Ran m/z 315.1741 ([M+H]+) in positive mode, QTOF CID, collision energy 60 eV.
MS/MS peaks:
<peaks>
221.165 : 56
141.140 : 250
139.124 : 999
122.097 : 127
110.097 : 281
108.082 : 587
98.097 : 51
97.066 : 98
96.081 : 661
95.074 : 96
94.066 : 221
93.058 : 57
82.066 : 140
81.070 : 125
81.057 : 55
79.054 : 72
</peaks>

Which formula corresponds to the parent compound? C15H26N2O3S
Proposed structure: CN1CC2CN(C(=O)CC3(CS(C)(=O)=O)CC3)CC2(C)C1
